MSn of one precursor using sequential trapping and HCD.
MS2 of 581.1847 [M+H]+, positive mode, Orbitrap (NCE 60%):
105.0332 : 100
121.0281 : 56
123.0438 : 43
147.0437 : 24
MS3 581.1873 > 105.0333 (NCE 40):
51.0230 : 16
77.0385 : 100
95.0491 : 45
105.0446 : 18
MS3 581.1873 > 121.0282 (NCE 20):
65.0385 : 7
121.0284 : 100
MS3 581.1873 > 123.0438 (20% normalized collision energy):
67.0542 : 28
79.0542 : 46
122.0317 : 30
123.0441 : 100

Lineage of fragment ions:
C27H33O14+ -(C20H28O13)-> C7H5O+
C27H33O14+ -(C20H28O12)-> C7H5O2+
C27H33O14+ -(C20H26O12)-> C7H7O2+
- Which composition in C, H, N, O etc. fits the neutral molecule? C27H32O14
- What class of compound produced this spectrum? Carbohydrates and carbohydrate conjugates
- Can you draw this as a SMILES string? O=C(OCC1OC(Oc2ccc(O)cc2COC(=O)C2(O)C(O)CCC(O)C2O)C(O)C(O)C1O)c1ccccc1
